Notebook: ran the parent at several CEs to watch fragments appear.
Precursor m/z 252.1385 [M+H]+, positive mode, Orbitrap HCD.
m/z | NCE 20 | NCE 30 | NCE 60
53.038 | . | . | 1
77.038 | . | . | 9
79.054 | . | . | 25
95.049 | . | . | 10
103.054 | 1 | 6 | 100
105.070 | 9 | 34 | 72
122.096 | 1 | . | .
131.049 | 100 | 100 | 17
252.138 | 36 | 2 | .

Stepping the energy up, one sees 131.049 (C9H7O+) lose its lead to 103.054 (C8H7+).
Peak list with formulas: 131.049 C9H7O+, 105.070 C8H9+, 103.054 C8H7+, 79.054 C6H7+
Elemental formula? C17H17NO
What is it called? N-Phenethylcinnamamide
Enter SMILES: c1(CCNC(=O)C=Cc2ccccc2)ccccc1
Occurrence, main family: Asteraceae
